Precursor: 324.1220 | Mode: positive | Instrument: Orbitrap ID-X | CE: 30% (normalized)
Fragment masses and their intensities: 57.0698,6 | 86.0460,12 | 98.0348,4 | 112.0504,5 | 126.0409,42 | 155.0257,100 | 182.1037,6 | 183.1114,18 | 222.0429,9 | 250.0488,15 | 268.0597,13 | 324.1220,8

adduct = [M+H]+
formula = C14H18ClN5O2
smiles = CCCCn1nnc(NC(=O)COc2ccc(Cl)cc2C)n1
